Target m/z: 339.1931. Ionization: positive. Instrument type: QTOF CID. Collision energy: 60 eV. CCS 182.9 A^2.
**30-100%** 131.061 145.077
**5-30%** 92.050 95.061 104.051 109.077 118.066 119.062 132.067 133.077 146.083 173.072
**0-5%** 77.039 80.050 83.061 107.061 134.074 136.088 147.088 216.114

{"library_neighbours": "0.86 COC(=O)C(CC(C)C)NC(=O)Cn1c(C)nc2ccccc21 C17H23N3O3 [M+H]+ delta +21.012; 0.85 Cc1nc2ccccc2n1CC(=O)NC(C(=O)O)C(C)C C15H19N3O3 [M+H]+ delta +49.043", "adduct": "[M+H]+", "neutral_mass": "338.1855", "formula": "C18H22N6O", "precursor_ion": "C18H23N6O+", "smiles": "Cc1nc2ccccc2n1CC(=O)N1CCNCC1c1cnn(C)c1"}
